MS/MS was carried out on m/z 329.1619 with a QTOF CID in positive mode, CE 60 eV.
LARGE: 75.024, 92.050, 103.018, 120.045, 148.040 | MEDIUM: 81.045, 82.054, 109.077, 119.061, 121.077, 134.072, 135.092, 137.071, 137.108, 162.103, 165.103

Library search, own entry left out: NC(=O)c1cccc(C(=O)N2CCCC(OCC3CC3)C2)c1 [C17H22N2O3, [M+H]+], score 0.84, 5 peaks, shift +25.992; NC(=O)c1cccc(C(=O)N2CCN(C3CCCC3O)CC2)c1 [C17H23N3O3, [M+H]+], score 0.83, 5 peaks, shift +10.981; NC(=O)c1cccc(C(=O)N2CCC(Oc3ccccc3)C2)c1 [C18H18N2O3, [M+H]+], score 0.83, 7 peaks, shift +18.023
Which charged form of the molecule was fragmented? [M+H]+
What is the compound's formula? C17H20N4O3
What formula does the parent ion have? C17H21N4O3+
Product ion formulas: 162.103 C9H12N3+, 148.040 C8H6NO2+, 137.071 C7H9N2O+, 120.045 C7H6NO+, 109.077 C6H9N2+, 103.018 C7H3O+, 92.050 C6H6N+, 75.024 C6H3+
Structure, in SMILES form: CCn1ccnc1C1OCCC1NC(=O)c1cccc(C(N)=O)c1
